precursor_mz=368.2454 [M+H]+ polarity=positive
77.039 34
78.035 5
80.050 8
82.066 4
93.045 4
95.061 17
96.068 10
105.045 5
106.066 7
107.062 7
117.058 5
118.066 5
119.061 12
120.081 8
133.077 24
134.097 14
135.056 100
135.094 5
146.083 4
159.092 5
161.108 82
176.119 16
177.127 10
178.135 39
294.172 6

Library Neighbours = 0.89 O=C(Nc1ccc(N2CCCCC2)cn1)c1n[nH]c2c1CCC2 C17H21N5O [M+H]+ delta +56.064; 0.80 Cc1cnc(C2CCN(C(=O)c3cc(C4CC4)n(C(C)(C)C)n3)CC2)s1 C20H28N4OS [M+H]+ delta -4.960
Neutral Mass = 367.2372
Formula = C21H29N5O
Precursor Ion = C21H30N5O+
Fragments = 178.135 C10H16N3+, 161.108 C10H13N2+, 135.056 C7H7N2O+, 133.077 C8H9N2+, 95.061 C5H7N2+
Groups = amide, pyridine, piperidine, pyrazole
Smiles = CC(C)(C)n1nc(C(=O)Nc2ccc(N3CCCCC3)cn2)cc1C1CC1
Name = 1-tert-butyl-5-cyclopropyl-N-[5-(piperidin-1-yl)pyridin-2-yl]-1H-pyrazole-3-carboxamide
Instrument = Bruker timsTOF Pro 2
Collision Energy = 60 eV
Ccs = 202.2
